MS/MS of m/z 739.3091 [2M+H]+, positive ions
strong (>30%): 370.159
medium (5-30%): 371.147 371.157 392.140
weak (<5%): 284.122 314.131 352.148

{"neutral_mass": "369.1511", "formula": "C20H23N3O2S", "rdbe": "11", "smiles": "O=C(c1csc(C2CCCCC2)n1)N1CC(C)C(=O)Nc2ccccc21", "instrument": "Bruker timsTOF Pro 2", "collision_energy": "40 eV", "ccs": "249.4"}
